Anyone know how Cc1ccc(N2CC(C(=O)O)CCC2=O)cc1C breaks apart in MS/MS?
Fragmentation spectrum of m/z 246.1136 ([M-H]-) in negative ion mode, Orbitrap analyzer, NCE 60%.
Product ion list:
41.0029 [6] C2HO-; 69.0343 [10] C4H5O-; 120.0816 [100] C8H10N-
